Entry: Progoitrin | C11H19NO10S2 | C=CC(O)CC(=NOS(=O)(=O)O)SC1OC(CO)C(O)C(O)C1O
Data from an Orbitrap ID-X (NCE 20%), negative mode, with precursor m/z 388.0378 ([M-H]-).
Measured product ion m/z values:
strong (>30%): 96.9594 [HO4S-] 388.0368 [C11H18NO10S2-]
medium (5-30%): 74.9904 [C2H3OS-]
weak (<5%): 95.9516 [O4S-] 135.9703 [C2H2NO4S-] 146.0273 [C5H8NO2S-] 195.0324 [C6H11O5S-] 210.0068 259.0117
